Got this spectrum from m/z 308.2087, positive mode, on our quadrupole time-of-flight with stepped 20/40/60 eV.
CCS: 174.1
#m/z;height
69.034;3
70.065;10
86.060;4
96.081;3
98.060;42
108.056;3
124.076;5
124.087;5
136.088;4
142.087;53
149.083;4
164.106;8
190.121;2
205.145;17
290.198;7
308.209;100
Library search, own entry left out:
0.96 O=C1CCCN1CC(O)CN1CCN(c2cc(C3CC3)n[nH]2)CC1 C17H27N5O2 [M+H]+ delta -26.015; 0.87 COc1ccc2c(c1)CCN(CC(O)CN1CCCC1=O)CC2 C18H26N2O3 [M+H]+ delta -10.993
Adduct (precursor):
[M+H]+
Candidate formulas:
C15H25N5O2 (+1.9 ppm), C15H33NOS2 (+3.5 ppm), C14H29NO6 (+6.3 ppm); 10 CHNOPSFCl formulas within 10 ppm
Predicted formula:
C15H25N5O2
Assigned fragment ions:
290.198 C15H24N5O+, 205.145 C11H17N4+, 164.106 C10H14NO+, 142.087 C7H12NO2+, 124.087 C6H10N3+, 124.076 C7H10NO+, 98.060 C5H8NO+, 70.065 C4H8N+
Which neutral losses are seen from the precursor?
H2O (water) to 290.198
Which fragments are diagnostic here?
70.065 = pyrrolinium (proline/pyrrolidine immonium)
Functional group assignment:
lactam; alcohol; tertiary amine; piperazine; pyrazole
Best-matching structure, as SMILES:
Cc1cc(N2CCN(CC(O)CN3CCCC3=O)CC2)n[nH]1
